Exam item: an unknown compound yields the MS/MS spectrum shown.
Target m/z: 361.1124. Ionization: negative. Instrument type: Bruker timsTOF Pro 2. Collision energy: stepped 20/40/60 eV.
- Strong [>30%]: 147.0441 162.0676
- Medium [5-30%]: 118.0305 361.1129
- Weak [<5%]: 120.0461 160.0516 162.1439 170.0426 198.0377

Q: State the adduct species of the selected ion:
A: [M-H]-
Q: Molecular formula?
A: C17H16F2N4O3
Q: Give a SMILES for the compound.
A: Cn1nc(-c2ccco2)cc1NC(=O)NCc1cccc(OC(F)F)c1
